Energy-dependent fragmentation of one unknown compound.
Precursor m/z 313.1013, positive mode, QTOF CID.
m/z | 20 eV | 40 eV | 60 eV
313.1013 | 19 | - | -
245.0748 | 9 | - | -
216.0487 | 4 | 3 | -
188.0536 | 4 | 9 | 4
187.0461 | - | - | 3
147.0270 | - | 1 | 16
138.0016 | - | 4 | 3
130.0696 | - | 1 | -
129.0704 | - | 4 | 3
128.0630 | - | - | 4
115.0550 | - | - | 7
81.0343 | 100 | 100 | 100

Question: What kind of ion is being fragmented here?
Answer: [M+H]+
Question: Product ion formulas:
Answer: 81.0343 C5H5O+
Question: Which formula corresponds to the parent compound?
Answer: C17H16N2O2S
Question: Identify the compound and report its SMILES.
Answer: O=C(Cc1nc(Cc2ccccc2)cs1)NCc1ccco1
Question: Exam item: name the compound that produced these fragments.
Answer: 2-(4-benzyl-1,3-thiazol-2-yl)-N-[(furan-2-yl)methyl]acetamide
